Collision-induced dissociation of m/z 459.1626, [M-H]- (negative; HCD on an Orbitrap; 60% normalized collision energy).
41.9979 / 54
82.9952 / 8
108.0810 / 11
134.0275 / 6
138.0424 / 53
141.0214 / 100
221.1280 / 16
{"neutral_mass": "460.1700", "candidate_formulas": "C21H22F6N4O (+0.2 ppm), C23H29ClN4O2S (-0.2 ppm), C28H25FO5 (+2.8 ppm); 131 CHNOPSFCl formulas within 5 ppm", "formula": "C23H29ClN4O2S", "precursor_ion": "C23H28ClN4O2S-", "fragments": "41.9979 CNO-", "rdbe": "11", "smiles": "Cc1ncc(Cl)cc1NCc1ccc(C(=O)NC(CC2CCCC2)C(=O)NC2CC2)s1"}
